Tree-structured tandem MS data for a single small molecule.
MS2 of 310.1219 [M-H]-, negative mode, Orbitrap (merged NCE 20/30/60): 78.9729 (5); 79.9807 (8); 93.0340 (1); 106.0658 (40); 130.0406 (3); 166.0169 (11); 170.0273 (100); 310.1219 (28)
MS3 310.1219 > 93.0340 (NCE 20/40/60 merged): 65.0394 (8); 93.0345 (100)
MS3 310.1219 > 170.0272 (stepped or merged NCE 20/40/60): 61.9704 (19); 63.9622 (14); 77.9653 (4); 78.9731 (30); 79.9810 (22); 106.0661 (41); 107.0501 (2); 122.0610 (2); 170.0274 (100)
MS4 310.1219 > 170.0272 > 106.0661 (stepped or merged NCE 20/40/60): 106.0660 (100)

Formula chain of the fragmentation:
C14H20N3O3S- -(C7H12N2O)-> C7H8NO2S-
{"formula": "C14H21N3O3S", "smiles": "Cc1ccc(S(=O)(=O)NC(=O)NN2CCCCCC2)cc1", "name": "tolazamide"}
